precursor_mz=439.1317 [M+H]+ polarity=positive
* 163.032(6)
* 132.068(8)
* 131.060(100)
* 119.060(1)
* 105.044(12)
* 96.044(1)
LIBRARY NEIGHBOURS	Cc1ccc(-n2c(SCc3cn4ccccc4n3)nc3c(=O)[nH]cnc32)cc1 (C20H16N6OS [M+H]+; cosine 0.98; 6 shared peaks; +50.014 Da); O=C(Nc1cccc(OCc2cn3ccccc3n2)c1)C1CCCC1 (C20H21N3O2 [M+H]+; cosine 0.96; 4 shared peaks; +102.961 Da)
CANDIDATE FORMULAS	C15H26N4O7S2 (+0.3 ppm), C14H28ClFN2O8S (+1.2 ppm), C24H18N6OS (-4.2 ppm); 142 CHNOPSFCl formulas within 5 ppm
FORMULA	C24H18N6OS
FRAGMENTS	163.032 C8H7N2S+; 132.068 C8H8N2+; 131.060 C8H7N2+
GROUPS	methoxy; thioether; benzene ring; pyridine; imidazole; pyrimidine
SMILES	COc1ccc(-c2nc3ccccc3c3nnc(SCc4cn5ccccc5n4)n23)cc1
NAME	3-[({IMIDAZO[1,2-A]PYRIDIN-2-YL}METHYL)SULFANYL]-5-(4-METHOXYPHENYL)-[1,2,4]TRIAZOLO[4,3-C]QUINAZOLINE
INSTRUMENT	Orbitrap ID-X
COLLISION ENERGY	60% (normalized)
